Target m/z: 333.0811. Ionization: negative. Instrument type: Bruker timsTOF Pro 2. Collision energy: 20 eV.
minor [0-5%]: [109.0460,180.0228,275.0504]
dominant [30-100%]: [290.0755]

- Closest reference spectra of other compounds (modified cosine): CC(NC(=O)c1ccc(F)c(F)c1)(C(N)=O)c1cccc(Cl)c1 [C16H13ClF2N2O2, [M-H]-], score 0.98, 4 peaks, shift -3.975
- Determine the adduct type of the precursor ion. [M-H]-
- Neutral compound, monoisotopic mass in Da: 334.0884
- Formula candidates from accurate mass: C17H16ClFN2O2 (-0.2 ppm), C15H15FN4O2S (-4.8 ppm), C9H13F2N8O2P (+5.0 ppm), C16H19N2O2PS (-6.3 ppm); 90 CHNOPSFCl formulas within 10 ppm
- What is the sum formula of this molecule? C17H16ClFN2O2
- PRECURSOR_FORMULA: C17H15ClFN2O2-
- Write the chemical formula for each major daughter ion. 290.0755 C16H14ClFNO-
- Structure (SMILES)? Cc1ccc(F)cc1C(=O)NC(C)(C(N)=O)c1cccc(Cl)c1
